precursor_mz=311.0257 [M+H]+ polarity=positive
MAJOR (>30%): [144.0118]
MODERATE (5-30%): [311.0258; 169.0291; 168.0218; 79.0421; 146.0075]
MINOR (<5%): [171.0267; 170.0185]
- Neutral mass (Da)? 310.0179
- Which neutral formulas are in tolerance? C13H11ClN2O3S (+1.7 ppm), C9H4F2N8OS (-4.1 ppm), C9H9F3N4OS2 (+4.6 ppm), C15H9ClF2O3 (-7.8 ppm), C16H7FN2O2S (-9.0 ppm); 92 CHNOPSFCl formulas within 10 ppm
- Identify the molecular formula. C13H11ClN2O3S
- What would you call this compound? 6-chloro-4-(pyridine-3-sulfonyl)-3,4-dihydro-2H-1,4-benzoxazine
- Structure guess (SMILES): c1cc(Cl)cc2c1OCCN2S(=O)(=O)c1cccnc1
- Instrument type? Bruker timsTOF Pro 2
- CE: 20 eV
- Collision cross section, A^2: 166.0
